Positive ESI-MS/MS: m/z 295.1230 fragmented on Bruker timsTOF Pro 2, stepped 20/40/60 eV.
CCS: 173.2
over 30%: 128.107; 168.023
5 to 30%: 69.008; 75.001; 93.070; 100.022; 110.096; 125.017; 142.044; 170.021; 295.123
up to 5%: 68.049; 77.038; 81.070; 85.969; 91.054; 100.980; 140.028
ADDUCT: [M+H]+
PRECURSOR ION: C13H19N4O2S+
FRAGMENTS: 168.023 C6H6N3OS+; 142.044 C5H8N3S+; 128.107 C7H14NO+; 125.017 C5H5N2S+; 110.096 C7H12N+; 93.070 C7H9+; 77.038 C6H5+; 69.008 C2HN2O+
FORMULA: C13H18N4O2S
GROUPS: alcohol; urea
SMILES: O=C(Nc1nnc(C2CC2)s1)NC1CC2CC(O)C1C2
